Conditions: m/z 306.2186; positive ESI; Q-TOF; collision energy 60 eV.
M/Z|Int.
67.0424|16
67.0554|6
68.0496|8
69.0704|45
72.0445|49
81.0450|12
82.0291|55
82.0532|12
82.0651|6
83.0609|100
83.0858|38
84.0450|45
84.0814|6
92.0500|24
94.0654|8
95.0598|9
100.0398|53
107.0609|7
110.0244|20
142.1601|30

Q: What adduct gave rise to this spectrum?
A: [M+H]+
Q: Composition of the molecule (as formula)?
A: C17H27N3O2
Q: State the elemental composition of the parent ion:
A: C17H28N3O2+
Q: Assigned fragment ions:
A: 84.0450 C4H6NO+; 83.0609 C4H7N2+; 82.0291 C4H4NO+; 72.0445 C3H6NO+; 69.0704 C5H9+
Q: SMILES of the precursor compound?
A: CC(C)CC1CCCCN1C(=O)CCc1nc(C2CC2)no1
